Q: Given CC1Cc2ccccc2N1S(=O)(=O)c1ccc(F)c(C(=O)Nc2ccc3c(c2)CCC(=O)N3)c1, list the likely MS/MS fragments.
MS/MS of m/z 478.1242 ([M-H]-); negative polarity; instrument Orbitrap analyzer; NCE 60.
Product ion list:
64.9698[9] | 94.0219[4] | 109.0090[3] | 110.0168[3] | 132.0813[66] | 143.0609[5] | 157.0400[2] | 157.9837[16] | 159.0557[9] | 185.0350[7] | 187.0505[100] | 262.0741[4]
